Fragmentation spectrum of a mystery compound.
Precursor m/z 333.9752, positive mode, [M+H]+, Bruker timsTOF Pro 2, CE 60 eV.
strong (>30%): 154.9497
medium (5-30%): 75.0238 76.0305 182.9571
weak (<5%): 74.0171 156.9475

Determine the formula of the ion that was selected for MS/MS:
C11H13BrNO4S+
Mass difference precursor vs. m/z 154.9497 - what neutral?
C5H9NO4S
Top-ranked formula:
C11H12BrNO4S
Which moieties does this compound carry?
carboxylic acid, sulfonamide, benzene ring, pyrrolidine, aryl bromide
In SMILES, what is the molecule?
O=C(O)C1CCN(S(=O)(=O)c2ccccc2Br)C1
